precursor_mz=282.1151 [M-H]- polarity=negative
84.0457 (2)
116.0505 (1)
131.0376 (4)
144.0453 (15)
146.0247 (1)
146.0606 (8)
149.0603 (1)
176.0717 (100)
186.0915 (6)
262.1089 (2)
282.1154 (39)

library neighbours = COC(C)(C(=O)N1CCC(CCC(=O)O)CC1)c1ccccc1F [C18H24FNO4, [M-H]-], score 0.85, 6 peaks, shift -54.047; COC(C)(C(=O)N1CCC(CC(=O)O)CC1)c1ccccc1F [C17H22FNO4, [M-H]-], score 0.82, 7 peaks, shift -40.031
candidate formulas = C7H18FN7O2S (-1.0 ppm), C14H18FNO4 (+1.4 ppm), C10H17N7OS (+3.0 ppm), C15H14FN5 (-3.3 ppm), C7H15F2N7O3 (+6.8 ppm); 23 CHNOPSFCl formulas within 10 ppm
formula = C14H18FNO4
fragments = 176.0717 C10H10NO2-, 146.0606 C9H8NO-, 144.0453 C9H6NO-
rdbe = 6
smiles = COC(C)(C(=O)NC(C)CC(=O)O)c1ccccc1F
instrument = Bruker timsTOF Pro 2
collision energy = stepped 20/40/60 eV
ccs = 166.5
